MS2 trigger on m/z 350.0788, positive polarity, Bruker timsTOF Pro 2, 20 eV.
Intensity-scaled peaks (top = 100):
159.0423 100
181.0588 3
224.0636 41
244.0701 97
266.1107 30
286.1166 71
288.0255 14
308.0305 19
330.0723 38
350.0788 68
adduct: [M+H]+
fragments: 330.0723 C13H14F2N3O3S+; 288.0255 C10H8F2N3O3S+; 159.0423 C8H6F3+
formula: C13H14F3N3O3S
name: 4-propyl-5-{[3-(trifluoromethyl)phenyl]methanesulfonyl}-4H-1,2,4-triazol-3-ol
smiles: CCCn1c(O)nnc1S(=O)(=O)Cc1cccc(C(F)(F)F)c1
